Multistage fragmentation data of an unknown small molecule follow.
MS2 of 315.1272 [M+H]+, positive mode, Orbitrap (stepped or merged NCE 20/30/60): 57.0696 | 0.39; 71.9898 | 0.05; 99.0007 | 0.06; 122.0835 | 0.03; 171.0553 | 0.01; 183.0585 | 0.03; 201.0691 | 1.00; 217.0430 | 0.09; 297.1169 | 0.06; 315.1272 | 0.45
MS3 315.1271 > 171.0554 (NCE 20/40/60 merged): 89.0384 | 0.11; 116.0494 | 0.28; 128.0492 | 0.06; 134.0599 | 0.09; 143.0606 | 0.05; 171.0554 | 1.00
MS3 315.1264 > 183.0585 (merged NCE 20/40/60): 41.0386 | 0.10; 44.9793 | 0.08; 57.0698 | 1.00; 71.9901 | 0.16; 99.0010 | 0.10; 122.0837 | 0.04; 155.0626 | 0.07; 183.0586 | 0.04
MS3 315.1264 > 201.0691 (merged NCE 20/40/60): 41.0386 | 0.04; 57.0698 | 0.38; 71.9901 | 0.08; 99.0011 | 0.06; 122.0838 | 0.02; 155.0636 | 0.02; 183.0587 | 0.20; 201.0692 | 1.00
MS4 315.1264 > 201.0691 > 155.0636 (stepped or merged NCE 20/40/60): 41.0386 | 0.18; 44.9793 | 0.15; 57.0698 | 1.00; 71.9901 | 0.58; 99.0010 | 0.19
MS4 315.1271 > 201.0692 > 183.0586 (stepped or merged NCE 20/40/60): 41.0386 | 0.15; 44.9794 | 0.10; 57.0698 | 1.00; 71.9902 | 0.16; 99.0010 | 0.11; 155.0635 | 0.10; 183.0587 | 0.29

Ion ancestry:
C16H19N4OS+ -(C8H8N2)-> C8H11N2OS+
1. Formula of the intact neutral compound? C16H18N4OS
2. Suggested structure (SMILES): CC(C)CNc1nc(C(=O)Nc2cccc3[nH]ccc23)cs1
